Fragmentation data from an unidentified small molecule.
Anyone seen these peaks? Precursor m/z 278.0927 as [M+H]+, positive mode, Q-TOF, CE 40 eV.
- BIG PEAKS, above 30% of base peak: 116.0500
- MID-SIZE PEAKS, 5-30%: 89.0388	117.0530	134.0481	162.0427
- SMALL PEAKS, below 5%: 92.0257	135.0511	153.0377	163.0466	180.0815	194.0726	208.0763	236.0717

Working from [M+H]+: M = 278.0927 - 1.0073 = 277.0854 Da.
Tolerance 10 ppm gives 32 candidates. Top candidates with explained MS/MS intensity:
C7H13FN7O2P +0.7 ppm, 91%
C16H11N3O2 +1.1 ppm, 89%
C13H12FN3O3 -3.1 ppm, 87%
C11H11F4N3O +5.8 ppm, 81%
C9H8FN9O +6.6 ppm, 85%
Result: C16H11N3O2 (+1.1 ppm, RDBE 13). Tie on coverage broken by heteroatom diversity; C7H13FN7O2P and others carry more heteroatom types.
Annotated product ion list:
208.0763 C14H10NO+, loss of C2H2N2O
180.0815 C13H10N+, loss of C3H2N2O2
162.0427 C8H6N2O2+, loss of C8H6N
134.0481 C7H6N2O+, loss of C9H6NO
116.0500 C8H6N+, loss of C8H6N2O2
89.0388 C7H5+, loss of C9H7N3O2
Which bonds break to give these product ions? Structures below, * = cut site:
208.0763 *c1ccc(OCc2ccccc2C#N)cc1
162.0427 *Oc1ccc(-c2nnco2)cc1
116.0500 *Cc1ccccc1C#N
89.0388 *Cc1ccccc1*
The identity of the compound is N#Cc1ccccc1COc1ccc(-c2nnco2)cc1, formula C16H11N3O2.
